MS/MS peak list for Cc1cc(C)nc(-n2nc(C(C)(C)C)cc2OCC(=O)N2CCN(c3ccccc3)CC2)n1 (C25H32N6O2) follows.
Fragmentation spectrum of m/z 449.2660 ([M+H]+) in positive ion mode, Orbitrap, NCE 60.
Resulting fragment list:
# LARGE (over 30%)
56.049 [C3H6N+],106.065 [C7H8N+],132.081 [C9H10N+],160.100 [C10H12N2+],161.107 [C10H13N2+],204.101
# MEDIUM (5 to 30%)
70.065 [C4H8N+],104.049 [C7H6N+],120.081 [C8H10N+],133.076 [C8H9N2+],144.081 [C10H10N+],160.076 [C10H10NO+],175.123 [C11H15N2+],231.124 [C12H15N4O+],245.140 [C13H17N4O+],259.155 [C14H19N4O+]
